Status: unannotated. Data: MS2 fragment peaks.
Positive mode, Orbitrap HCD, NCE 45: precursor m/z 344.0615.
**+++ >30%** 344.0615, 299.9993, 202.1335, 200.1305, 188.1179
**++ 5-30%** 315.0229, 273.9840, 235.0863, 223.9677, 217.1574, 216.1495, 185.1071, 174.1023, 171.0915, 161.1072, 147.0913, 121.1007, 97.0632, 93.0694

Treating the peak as [M+H]+ leaves a neutral of 344.0615 - 1.0073 = 343.0542 Da.
Elemental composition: C13H18IN3, -0.9 ppm, RDBE 6.
MS2 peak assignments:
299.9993 C10H11IN3+, loss of C3H8
202.1335 C12H16N3+, loss of CH3I
200.1305 C13H16N2+, loss of H3IN
188.1179 C11H14N3+, loss of C2H5I
171.0915 C11H11N2+, loss of C2H8IN
Correct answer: CCC(CC)c1cc(C)nc2c(I)c(C)nn12 with formula C13H18IN3
Heads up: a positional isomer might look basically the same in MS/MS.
